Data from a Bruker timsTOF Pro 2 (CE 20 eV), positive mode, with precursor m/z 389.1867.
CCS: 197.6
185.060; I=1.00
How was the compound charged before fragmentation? [M+H]+. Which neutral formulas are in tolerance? C24H24N2O3 (+1.9 ppm), C11H27Cl2FN10 (+3.3 ppm), C18H32ClF3OS (-5.2 ppm); 96 CHNOPSFCl formulas within 10 ppm. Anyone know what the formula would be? C24H24N2O3. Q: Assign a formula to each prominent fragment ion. 185.060 C12H9O2+. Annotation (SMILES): COc1ccc(C(=O)NCC2CC(=O)N(C)C2c2ccccc2)c2ccccc12.
